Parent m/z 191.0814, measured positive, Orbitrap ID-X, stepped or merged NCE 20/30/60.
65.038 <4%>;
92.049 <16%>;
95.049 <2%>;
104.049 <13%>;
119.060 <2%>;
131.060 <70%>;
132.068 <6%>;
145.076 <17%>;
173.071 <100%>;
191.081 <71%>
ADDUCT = [M+H]+
FORMULA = C10H10N2O2
NEUTRAL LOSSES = H2O (water) to 173.071; CH2O2 (formic acid (or H2O + CO)) to 145.076; C2H4O2 (acetic acid) to 131.060
CLASS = Benzimidazoles
SMILES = O=C(O)CCc1nc2ccccc2[nH]1
NAME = Procodazole
